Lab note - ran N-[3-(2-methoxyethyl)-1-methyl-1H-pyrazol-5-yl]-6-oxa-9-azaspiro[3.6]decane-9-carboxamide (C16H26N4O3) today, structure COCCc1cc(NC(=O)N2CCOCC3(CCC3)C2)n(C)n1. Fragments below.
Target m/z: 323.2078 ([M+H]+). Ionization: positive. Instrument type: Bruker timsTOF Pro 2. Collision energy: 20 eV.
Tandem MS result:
MAJOR [> 30 %]: 182.0934, 323.2085 | MODERATE [5–30 %]: 142.1234, 150.0669 | MINOR [≤ 5 %]: 291.1828
CCS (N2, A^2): 181.8
